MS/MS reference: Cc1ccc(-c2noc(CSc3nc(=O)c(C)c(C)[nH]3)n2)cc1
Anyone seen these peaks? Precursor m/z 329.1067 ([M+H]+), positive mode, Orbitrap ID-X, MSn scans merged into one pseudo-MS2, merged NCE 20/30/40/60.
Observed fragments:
S > 30 %: 56.0494, 110.0600, 169.0431 [C7H9N2OS+], 197.0380 | M 5–30 %: 55.0542, 69.0334, 71.9901, 329.1069 [C16H17N4O2S+] | W ≤ 5 %: 42.0338, 53.0385, 69.0083 [C2HN2O+], 82.0650, 91.0541 [C7H7+], 133.0760 [C8H9N2+], 140.0165 [C6H6NOS+], 157.0430 [C6H9N2OS+]
